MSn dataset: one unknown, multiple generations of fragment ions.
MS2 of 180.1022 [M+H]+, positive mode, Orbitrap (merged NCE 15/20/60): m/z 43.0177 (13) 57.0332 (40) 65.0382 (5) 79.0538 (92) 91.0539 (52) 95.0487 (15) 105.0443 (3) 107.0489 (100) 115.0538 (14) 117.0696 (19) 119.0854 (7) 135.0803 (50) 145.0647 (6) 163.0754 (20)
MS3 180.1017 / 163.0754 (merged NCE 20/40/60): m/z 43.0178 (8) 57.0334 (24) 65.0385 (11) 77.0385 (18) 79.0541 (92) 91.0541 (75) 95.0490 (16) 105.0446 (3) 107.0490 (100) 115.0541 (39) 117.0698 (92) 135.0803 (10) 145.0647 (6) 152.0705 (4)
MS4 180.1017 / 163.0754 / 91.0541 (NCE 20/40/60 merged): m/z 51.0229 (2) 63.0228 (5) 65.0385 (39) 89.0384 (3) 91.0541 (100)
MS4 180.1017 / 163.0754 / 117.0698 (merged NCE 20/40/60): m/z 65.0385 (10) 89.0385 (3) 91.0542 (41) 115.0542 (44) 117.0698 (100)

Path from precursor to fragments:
C10H14NO2+, minus H3N gives C10H11O2+, minus C3H4O2 gives C7H7+
C10H14NO2+, minus H3N gives C10H11O2+, minus CH2O2 gives C9H9+
Which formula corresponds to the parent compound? C10H13NO2
Molecule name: 2-amino-2-phenylbutanoic acid
Predicted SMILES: CCC(N)(C(=O)O)c1ccccc1
